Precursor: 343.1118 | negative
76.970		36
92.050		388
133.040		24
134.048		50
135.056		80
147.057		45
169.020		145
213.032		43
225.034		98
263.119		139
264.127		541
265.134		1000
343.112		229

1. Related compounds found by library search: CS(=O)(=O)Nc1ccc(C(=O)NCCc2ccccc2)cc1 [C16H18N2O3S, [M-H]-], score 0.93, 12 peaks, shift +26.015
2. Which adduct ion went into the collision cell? [M-H]-
3. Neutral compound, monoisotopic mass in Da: 344.1195
4. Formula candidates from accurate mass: C18H20N2O3S (-1.1 ppm), C18H18ClFN4 (-3.9 ppm), C15H19ClF2N4O (-7.2 ppm), C19H18F2N2S (+9.3 ppm); 83 CHNOPSFCl formulas within 10 ppm
5. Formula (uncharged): C18H20N2O3S
6. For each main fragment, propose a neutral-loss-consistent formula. 265.134 C17H17N2O-; 264.127 C17H16N2O-; 263.119 C17H15N2O-; 169.020 C7H7NO2S-; 92.050 C6H6N-
7. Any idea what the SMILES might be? CS(=O)(=O)Nc1ccc(C(=O)NCC2(c3ccccc3)CC2)cc1
8. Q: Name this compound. 4-methanesulfonamido-N-[(1-phenylcyclopropyl)methyl]benzamide
9. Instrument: Bruker timsTOF Pro 2
10. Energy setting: 40 eV
11. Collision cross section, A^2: 204.3
